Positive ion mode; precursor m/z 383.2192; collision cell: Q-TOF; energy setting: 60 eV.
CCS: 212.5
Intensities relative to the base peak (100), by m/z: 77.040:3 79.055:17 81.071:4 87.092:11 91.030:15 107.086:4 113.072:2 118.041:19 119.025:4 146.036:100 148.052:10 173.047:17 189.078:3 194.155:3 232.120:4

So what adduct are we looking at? [M+H]+. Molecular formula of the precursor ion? C20H27N6O2+. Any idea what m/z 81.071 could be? C6H9+. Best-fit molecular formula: C20H26N6O2. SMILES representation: O=C(CCC1CCCC1)N1CCN(C(=O)c2ccc(-n3cncn3)nc2)CC1.
